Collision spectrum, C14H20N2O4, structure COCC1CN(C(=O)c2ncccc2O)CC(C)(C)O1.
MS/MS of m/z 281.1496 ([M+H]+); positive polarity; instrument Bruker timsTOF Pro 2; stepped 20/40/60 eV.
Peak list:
281.1506	100	C14H21N2O4+
263.1397	19	C14H19N2O3+
249.1241	8	C13H17N2O3+
209.0929	60	C10H13N2O3+
177.0668	7	C9H9N2O2+
160.1339	52	C8H18NO2+
151.0510	13	C7H7N2O2+
150.0919	4	C9H12NO+
142.1233	20	C8H16NO+
133.0526	2	C8H7NO+
128.1078	9	C7H14NO+
122.0243	18	C6H4NO2+
112.0402	2	C5H6NO2+
110.0970	10	C7H12N+
94.0294	59	C5H4NO+
88.0767	2	C4H10NO+
86.0975	6	C5H12N+
84.0816	27	C5H10N+
82.0661	3	C5H8N+
71.0502	14	C4H7O+
